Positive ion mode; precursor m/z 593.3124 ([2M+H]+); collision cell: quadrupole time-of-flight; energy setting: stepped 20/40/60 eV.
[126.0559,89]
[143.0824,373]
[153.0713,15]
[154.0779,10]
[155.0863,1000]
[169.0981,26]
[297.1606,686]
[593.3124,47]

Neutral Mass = 296.1525
Formula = C18H20N2O2
Groups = amide, lactam, benzene ring
Smiles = N(C(=O)C1CCNC(=O)C1)C(C)c1cccc2ccccc12
Name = N-[1-(naphthalen-1-yl)ethyl]-2-oxopiperidine-4-carboxamide
